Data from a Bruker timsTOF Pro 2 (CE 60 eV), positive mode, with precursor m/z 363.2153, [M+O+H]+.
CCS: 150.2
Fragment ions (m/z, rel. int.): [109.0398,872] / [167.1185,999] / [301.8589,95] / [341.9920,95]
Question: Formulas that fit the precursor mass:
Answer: C15H31N4O3P (-0.8 ppm), C17H26N6O2 (+4.0 ppm), C17H34N2OS2 (+5.4 ppm), C18H31FO5 (-7.1 ppm), C9H25F3N10O (-9.8 ppm); 27 CHNOPSFCl formulas within 10 ppm
Question: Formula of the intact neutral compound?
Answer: C17H26N6O2
Question: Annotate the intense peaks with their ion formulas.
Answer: 167.1185 C9H15N2O+, 109.0398 C5H5N2O+
Question: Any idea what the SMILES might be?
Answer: CN(C)c1ncc(CNC(=O)C2CCCOC2c2cnn(C)c2)n1C
